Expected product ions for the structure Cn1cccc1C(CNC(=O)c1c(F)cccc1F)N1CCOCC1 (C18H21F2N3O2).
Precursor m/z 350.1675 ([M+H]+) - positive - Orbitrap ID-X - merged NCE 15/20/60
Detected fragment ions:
m (5 to 30%): 122.0835 220.0935. s (over 30%): 263.0991 141.0143.
